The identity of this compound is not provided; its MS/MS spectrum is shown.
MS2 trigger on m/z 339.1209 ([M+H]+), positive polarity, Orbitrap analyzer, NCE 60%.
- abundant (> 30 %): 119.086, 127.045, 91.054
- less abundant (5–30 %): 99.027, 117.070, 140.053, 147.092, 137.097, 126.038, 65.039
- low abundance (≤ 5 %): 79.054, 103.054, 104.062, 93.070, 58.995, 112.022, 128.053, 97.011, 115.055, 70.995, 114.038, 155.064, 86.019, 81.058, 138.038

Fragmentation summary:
127.045 C6H9NS+; 119.086 C9H11+; 117.070 C9H9+
Neutral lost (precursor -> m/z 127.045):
C10H14NO2S
Which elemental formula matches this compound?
C16H22N2O2S2
What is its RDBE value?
7
Groups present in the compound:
sulfonamide, benzene ring, thiazole
Please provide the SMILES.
Cc1nc(C)sc1CCNS(=O)(=O)c1cc(C)c(C)cc1C
